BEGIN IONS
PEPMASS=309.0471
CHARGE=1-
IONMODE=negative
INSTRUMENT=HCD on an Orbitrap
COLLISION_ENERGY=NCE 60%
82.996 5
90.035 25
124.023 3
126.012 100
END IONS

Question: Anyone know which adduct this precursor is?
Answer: [M-H]-
Question: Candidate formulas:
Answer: C14H15ClN2O2S (+0.3 ppm), C7H14F4N4OS2 (-0.4 ppm), C6H17Cl2FN6OS (-0.6 ppm), C9H16Cl2N6S (+3.1 ppm), C11H13ClF2N2O4 (+3.8 ppm); 42 CHNOPSFCl formulas within 5 ppm
Question: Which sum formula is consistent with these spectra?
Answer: C14H15ClN2O2S
Question: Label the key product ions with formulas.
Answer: 126.012 C6H5ClN-, 124.023 C6H6NS-, 90.035 C6H4N-, 82.996 C4H3S-
Question: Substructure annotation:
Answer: methoxy, urea, benzene ring, thiophene, aryl chloride
Question: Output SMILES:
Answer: COC(CNC(=O)Nc1ccccc1Cl)c1ccsc1
